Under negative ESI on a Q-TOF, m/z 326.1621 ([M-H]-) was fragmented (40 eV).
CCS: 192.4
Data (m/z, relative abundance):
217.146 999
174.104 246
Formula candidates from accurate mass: C17H21N5O2 (-0.5 ppm), C9H23ClFN9O (-1.3 ppm), C9H25N7O4S (+1.5 ppm); 27 CHNOPSFCl formulas within 10 ppm. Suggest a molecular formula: C17H21N5O2. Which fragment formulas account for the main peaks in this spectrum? 217.146 C12H17N4-, 174.104 C10H12N3-. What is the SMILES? O=C(Cc1ccon1)N1CC(c2nc(C3CC3)n[nH]2)C(C2CC2)C1.
